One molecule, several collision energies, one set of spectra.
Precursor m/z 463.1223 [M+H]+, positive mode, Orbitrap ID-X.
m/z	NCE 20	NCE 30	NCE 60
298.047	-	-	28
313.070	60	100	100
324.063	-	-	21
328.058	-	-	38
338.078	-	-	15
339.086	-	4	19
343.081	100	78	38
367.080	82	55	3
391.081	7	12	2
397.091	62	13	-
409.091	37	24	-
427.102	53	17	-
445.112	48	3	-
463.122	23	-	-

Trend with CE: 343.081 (C18H15O7+) dominant early, 313.070 (C17H13O6+) dominant late.
{"fragments": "445.112 C22H21O10+, 427.102 C22H19O9+, 409.091 C22H17O8+, 397.091 C21H17O8+, 391.081 C22H15O7+, 367.080 C20H15O7+, 343.081 C18H15O7+, 339.086 C19H15O6+", "formula": "C22H22O11", "class": "Phenylpropanoids and polyketides / Flavonoids", "smiles": "c1(=O)cc(-c2ccc(O)c(OC)c2)oc2cc(O)c(C3OC(CO)C(O)C(O)C3O)c(O)c12", "name": "Isoscoparin"}
